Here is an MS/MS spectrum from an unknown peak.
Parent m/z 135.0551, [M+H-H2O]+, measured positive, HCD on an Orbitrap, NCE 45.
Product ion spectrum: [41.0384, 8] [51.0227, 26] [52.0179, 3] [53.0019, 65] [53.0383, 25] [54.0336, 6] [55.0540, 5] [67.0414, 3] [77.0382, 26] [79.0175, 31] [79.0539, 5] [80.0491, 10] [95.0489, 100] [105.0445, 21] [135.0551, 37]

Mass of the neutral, [M+H-H2O]+ basis: 135.0551 + 17.0033 = 152.0584 Da
Only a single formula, C7H8N2O2, lies within 5 ppm of the measured mass (-1.2 ppm, RDBE 5).
MS2 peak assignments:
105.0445 C6H5N2+, loss of formaldehyde (CH2O)
41.0384 C3H5+, loss of C4H2N2O
Fragmentation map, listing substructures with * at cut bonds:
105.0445 *c1cc2n(n1)CCC2
Annotated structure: 5,6-dihydro-4H-pyrrolo[1,2-b]pyrazole-2-carboxylic acid (C7H8N2O2), n1c(C(=O)O)cc2n1CCC2
